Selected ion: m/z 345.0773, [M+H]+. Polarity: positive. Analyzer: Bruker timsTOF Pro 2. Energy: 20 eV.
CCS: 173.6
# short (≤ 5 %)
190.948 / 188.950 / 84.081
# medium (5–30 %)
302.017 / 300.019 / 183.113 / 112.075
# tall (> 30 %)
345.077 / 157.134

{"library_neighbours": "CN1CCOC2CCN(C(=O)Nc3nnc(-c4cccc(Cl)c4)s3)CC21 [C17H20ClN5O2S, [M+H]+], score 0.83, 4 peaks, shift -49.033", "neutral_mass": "344.0694", "candidate_formulas": "C10H15ClF2N4O5 (+0.3 ppm), C10H14F6O6 (+1.6 ppm), C15H18Cl2N2O3 (+1.7 ppm), C11H10F6N4O2 (-2.2 ppm), C7H14F5N4O4P (+8.0 ppm); 117 CHNOPSFCl formulas within 10 ppm", "formula": "C15H18Cl2N2O3", "fragments": "300.019 C13H12Cl2NO3+, 183.113 C9H15N2O2+, 157.134 C8H17N2O+, 112.075 C6H10NO+", "diagnostic_ions": "84.081 = tetrahydropyridinium (piperidine type)", "smiles": "CN(C)C(=O)C1CCCN(C(=O)c2c(O)cc(Cl)cc2Cl)C1"}
